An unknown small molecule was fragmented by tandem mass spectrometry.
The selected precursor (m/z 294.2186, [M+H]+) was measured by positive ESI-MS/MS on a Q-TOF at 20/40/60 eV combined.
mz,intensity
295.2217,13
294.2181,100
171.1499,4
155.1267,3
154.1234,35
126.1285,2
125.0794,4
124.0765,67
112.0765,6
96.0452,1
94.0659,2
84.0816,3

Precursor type [M+H]+; M(neutral) = 294.2186 - 1.0073 = 293.2113 Da.
Only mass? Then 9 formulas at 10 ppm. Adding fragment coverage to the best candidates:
C13H28FN3O3 -0.5 ppm, 7%
C16H27N3O2 +3.4 ppm, 86%
C13H31N3O2S -8.1 ppm, 7%
C9H24FN9O +8.7 ppm, 36%
Given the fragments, C16H27N3O2 is the most plausible formula (+3.4 ppm; RDBE 5).
Working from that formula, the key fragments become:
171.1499 C9H19N2O+, loss of C7H9NO
154.1234 C9H16NO+, loss of C7H12N2O
124.0765 C7H10NO+, loss of C9H18N2O
112.0765 C6H10NO+, loss of C10H18N2O
84.0816 C5H10N+, loss of C11H18N2O2; tetrahydropyridinium (piperidine type)
Substructures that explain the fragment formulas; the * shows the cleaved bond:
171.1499 *NC(=O)C1CCN(C(C)C)CC1
154.1234 *C(=O)C1CCN(C(C)C)CC1
124.0765 *Cc1oc(CC)nc1C
112.0765 *c1oc(CC)nc1C
These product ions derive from CCc1nc(C)c(CNC(=O)C2CCN(C(C)C)CC2)o1, molecular formula C16H27N3O2.
